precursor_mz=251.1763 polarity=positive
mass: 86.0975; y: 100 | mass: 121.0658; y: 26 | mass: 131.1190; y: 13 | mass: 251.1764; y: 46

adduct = [M+H]+
formula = C14H22N2O2
fragments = 131.1190 C6H15N2O+; 121.0658 C8H9O+; 86.0975 C5H12N+
smiles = c1ccc(C(C)NC(=O)CN(CC)CC)cc1O
name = 2-(diethylamino)-N-[1-(3-hydroxyphenyl)ethyl]acetamide
instrument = Bruker timsTOF Pro 2
collision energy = 20 eV
